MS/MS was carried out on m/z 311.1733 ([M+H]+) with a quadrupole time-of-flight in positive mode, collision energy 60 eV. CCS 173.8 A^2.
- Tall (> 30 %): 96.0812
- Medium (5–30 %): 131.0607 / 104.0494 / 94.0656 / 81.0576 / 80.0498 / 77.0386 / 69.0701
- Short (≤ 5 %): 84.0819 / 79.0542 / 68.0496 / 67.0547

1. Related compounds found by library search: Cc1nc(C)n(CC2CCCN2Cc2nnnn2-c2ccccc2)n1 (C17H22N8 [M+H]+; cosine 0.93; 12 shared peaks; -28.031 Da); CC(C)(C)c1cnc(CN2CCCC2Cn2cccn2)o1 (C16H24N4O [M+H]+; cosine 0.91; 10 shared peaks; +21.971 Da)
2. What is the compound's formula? C15H18N8
3. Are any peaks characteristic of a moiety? 77.0386 = phenyl
4. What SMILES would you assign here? c1ccc(-n2nnnc2CN2CCCC2Cn2cncn2)cc1
5. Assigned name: 1-phenyl-5-({2-[(1H-1,2,4-triazol-1-yl)methyl]pyrrolidin-1-yl}methyl)-1H-1,2,3,4-tetrazole
